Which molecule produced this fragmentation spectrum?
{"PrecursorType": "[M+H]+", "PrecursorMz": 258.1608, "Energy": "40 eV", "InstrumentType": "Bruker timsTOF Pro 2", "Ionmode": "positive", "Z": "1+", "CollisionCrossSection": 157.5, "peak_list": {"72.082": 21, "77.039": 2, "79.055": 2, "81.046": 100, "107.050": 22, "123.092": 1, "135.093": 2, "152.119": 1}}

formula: C15H19N3O
groups: tertiary amine; benzene ring; imidazole
smiles: CC1(C)CN(Cc2c[nH]cn2)Cc2ccccc2O1
